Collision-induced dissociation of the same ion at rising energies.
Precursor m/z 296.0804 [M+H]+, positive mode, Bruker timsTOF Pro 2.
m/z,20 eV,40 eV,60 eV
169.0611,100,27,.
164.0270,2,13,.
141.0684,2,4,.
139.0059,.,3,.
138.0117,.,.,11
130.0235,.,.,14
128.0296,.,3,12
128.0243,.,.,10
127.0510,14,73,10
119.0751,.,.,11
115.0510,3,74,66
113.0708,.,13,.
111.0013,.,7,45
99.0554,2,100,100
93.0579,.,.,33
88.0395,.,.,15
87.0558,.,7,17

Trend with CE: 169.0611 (C7H9N2O3+) dominant early, 99.0554 (C4H7N2O+) dominant late.
MolecularFormula: C13H14ClN3O3. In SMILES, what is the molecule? N(C(=O)CCN1C(=O)CN(C)C1=O)c1cccc(Cl)c1.
